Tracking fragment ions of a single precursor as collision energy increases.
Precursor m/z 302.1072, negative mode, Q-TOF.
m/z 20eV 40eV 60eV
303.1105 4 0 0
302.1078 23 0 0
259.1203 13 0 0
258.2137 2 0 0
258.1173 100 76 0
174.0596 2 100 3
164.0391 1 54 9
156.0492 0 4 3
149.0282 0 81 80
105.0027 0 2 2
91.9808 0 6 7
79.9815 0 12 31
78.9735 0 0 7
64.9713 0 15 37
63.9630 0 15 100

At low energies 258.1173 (C12H20NO3S-) dominates the spectrum; 63.9630 (O2S-) does so at high energies.
ADDUCT: [M-H]-
FRAGMENTS: 258.1173 C12H20NO3S-, 174.0596 C7H12NO2S-, 164.0391 C5H10NO3S-, 149.0282 C5H9O3S-, 79.9815 H2NO2S-, 64.9713 HO2S-, 63.9630 O2S-
FORMULA: C13H21NO5S
SMILES: COCC1(S(=O)(=O)N2CCC3(C(=O)O)CCCC23)CC1
NAME: rac-(3aR,6aS)-1-{[1-(methoxymethyl)cyclopropyl]sulfonyl}-octahydrocyclopenta[b]pyrrole-3a-carboxylic acid
